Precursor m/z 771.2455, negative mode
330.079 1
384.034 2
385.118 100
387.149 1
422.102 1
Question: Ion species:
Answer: [2M-H]-
Question: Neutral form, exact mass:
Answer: 386.1258
Question: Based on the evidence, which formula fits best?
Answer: C18H19ClN6O2
Question: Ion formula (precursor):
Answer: C36H37Cl2N12O4-
Question: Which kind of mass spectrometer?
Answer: Bruker timsTOF Pro 2
Question: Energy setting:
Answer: 20 eV
Question: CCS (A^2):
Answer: 261.0
